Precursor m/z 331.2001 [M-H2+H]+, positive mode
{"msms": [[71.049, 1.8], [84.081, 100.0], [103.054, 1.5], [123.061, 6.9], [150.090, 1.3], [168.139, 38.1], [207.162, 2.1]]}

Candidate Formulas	C19H31ClF2 (+0.7 ppm), C15H24N8O (+3.5 ppm), C19H28N2O3 (-4.6 ppm); 18 CHNOPSFCl formulas within 10 ppm
Formula	C19H28N2O3
Smiles	COc1ccc(C)cc1NC(=O)C1CCCN1CCC1CCCO1
Instrument	Bruker timsTOF Pro 2
Collision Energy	20/40/60 eV combined
Ccs	181.8
